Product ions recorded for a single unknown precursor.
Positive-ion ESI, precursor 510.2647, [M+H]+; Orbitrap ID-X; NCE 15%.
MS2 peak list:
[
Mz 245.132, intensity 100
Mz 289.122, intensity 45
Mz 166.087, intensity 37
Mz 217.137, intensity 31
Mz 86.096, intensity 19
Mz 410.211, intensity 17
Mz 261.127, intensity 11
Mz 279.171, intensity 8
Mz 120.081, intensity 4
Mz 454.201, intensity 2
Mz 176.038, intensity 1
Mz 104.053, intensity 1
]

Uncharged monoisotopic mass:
509.2560
Write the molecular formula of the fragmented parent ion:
C25H40N3O6S+
Can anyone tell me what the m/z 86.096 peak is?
C5H12N+
Interpret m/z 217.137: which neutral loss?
C15H19NO5
Which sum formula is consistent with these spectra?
C25H39N3O6S
Predicted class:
Organic acids and derivatives > Carboxylic acids and derivatives > Amino acids, peptides, and analogues
Structural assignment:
c1ccc(CC(NC(=O)C(CC(C)C)NC(=O)C(CCSC)NC(=O)OC(C)(C)C)C(=O)O)cc1
Exam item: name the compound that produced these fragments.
Boc-Met-Leu-Phe-OH
